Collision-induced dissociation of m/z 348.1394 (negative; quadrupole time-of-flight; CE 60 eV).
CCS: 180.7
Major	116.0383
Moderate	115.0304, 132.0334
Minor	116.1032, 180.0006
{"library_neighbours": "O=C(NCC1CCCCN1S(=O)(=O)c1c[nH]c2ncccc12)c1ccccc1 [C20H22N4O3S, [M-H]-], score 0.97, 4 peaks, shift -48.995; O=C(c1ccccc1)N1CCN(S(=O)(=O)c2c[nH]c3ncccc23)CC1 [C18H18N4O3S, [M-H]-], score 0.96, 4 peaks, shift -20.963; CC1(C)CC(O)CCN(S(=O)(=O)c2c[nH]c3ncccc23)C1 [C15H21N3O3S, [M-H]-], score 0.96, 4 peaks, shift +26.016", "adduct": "[M-H]-", "formula": "C17H23N3O3S", "fragments": "180.0006 C7H4N2O2S-, 116.0383 C7H4N2-, 115.0304 C7H3N2-", "smiles": "O=S(=O)(c1c[nH]c2ncccc12)N1CCOC2(CCCCCC2)C1", "name": "4-{1H-pyrrolo[2,3-b]pyridine-3-sulfonyl}-1-oxa-4-azaspiro[5.6]dodecane"}
